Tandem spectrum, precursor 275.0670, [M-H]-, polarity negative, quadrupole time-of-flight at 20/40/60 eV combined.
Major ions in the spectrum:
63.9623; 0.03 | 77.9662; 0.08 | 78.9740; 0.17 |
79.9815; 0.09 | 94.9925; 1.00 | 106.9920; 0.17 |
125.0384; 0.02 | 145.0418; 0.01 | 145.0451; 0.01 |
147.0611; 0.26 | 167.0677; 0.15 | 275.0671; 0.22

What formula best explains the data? C11H14F2N2O2S. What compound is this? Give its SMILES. NS(=O)(=O)N1CCCC(c2cc(F)ccc2F)C1. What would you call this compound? 3-(2,5-difluorophenyl)piperidine-1-sulfonamide.
